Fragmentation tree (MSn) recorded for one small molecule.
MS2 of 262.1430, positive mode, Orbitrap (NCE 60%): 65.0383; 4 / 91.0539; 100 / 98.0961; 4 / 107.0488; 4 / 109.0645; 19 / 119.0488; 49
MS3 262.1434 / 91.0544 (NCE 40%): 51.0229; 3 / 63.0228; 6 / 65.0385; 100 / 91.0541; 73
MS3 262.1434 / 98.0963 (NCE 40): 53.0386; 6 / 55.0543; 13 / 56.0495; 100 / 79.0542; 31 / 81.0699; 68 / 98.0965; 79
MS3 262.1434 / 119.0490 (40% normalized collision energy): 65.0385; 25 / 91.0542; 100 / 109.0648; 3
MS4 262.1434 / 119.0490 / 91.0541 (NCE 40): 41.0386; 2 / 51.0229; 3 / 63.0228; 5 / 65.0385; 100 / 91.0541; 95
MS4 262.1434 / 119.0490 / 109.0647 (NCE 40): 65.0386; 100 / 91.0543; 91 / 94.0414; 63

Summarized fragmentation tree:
C15H20NO3+, minus C8H13NO3 gives C7H7+
C15H20NO3+, minus C9H8O3 gives C6H12N+
C15H20NO3+, minus C7H13NO2 gives C8H7O+, minus CO gives C7H7+
Question: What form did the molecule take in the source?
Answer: [M+H]+
Question: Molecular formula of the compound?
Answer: C15H19NO3
Question: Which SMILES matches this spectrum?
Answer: O=C(NC1(C(=O)O)CCCCC1)c1ccccc1C
Question: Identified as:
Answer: 1-(2-methylbenzamido)cyclohexane-1-carboxylic acid
